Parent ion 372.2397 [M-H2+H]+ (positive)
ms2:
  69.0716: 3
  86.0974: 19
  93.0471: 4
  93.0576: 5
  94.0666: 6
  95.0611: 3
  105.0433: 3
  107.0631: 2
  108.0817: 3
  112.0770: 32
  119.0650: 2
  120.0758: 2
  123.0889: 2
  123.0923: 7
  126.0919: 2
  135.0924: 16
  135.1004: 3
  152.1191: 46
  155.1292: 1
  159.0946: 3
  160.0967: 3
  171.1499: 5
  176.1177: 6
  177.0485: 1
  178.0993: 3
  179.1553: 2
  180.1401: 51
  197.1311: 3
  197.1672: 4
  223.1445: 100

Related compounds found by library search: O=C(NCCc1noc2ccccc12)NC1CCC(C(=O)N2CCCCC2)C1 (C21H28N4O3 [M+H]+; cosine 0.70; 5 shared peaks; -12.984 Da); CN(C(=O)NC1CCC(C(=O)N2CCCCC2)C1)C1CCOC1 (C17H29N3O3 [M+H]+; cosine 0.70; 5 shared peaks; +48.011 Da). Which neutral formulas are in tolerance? C20H31N5O2 (+0.8 ppm), C18H30F3N5 (+7.3 ppm), C17H32F5N3 (-9.6 ppm); 20 CHNOPSFCl formulas within 10 ppm. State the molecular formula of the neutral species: C20H31N5O2. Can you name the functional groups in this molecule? amide, urea, piperidine, pyrazole. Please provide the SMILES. Cn1ncc(C2CC2)c1CNC(=O)NC1CCC(C(=O)N2CCCCC2)C1. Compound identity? 3-[(4-cyclopropyl-1-methyl-1H-pyrazol-5-yl)methyl]-1-[(1S,3R)-3-(piperidine-1-carbonyl)cyclopentyl]urea. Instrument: Bruker timsTOF Pro 2. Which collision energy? 20/40/60 eV combined. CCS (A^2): 196.7.
